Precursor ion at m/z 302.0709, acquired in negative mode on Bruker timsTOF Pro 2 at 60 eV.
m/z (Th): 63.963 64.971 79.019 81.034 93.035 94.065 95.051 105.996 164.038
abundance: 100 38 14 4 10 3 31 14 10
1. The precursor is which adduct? [M-H]-
2. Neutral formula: C12H17NO6S
3. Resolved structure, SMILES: Cc1cc(S(=O)(=O)N2CCOCC2CC(=O)O)c(C)o1
